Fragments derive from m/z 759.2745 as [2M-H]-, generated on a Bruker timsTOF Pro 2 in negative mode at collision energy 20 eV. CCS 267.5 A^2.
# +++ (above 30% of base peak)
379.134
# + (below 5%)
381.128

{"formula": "C18H24N2O5S", "precursor_ion": "C36H47N4O10S2-", "fragments": "379.134 C18H23N2O5S-"}
